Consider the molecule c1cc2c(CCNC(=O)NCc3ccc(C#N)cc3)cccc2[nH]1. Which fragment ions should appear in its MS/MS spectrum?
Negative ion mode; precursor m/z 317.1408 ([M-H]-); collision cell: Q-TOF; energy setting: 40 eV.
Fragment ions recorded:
159.093,100
142.066,3
130.066,14
129.058,60
